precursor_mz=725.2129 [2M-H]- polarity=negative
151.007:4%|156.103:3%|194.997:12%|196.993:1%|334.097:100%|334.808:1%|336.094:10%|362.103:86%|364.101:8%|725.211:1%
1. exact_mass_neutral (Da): 363.1098
2. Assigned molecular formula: C16H18ClN5O3
3. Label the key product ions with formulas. 362.103 C16H17ClN5O3-; 156.103 C8H14NO2-
4. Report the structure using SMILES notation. C(=O)(O)CCC1CCCCN1C(=O)c1ccc(-n2cnnn2)cc1Cl
5. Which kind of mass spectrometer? Bruker timsTOF Pro 2
6. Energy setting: stepped 20/40/60 eV
7. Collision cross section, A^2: 240.3
